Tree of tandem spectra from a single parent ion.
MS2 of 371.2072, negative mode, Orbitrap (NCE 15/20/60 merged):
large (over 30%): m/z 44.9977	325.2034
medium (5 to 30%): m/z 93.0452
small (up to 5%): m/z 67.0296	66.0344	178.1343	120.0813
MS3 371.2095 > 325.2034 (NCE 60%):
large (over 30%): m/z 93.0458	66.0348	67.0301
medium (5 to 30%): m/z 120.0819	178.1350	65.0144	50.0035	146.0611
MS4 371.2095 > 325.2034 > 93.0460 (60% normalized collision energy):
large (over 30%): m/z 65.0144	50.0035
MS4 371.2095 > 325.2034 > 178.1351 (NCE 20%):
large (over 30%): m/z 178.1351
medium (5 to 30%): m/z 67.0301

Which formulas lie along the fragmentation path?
C20H27N4O3- -(CH2O2)-> C19H25N4O- -(C14H20N2O)-> C5H5N2-
C20H27N4O3- -(CH2O2)-> C19H25N4O- -(C9H9NO)-> C10H16N3-
ADDUCT	[M+HCOO]-
FORMULA	C19H26N4O
SMILES	Cc1cccc(C)c1NC(=O)c1cnn(CCN2CCCCC2)c1
